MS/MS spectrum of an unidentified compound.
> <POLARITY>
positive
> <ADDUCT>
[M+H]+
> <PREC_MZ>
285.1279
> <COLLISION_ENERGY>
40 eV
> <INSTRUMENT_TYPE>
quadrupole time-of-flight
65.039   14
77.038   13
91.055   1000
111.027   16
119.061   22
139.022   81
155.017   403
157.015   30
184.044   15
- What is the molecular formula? C13H20N2O3S
- Propose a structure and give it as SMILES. Cc1ccc(S(=O)(=O)NCCC(=O)NC(C)C)cc1
